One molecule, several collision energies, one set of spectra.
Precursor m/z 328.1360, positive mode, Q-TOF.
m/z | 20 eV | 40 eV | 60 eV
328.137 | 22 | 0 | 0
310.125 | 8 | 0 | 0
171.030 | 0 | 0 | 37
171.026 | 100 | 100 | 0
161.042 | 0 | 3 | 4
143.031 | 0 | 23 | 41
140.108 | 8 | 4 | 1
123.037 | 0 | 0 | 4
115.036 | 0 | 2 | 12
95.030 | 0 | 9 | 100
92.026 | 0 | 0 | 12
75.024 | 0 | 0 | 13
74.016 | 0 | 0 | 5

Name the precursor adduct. [M+H]+
Which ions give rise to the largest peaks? 171.030 C10H5NO2+; 171.026 C8H5F2O2+; 143.031 C7H5F2O+; 115.036 C6H5F2+
Assigned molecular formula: C16H19F2NO4
Top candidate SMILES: O=C(O)CCC1CCCCN1C(=O)c1cccc(OC(F)F)c1
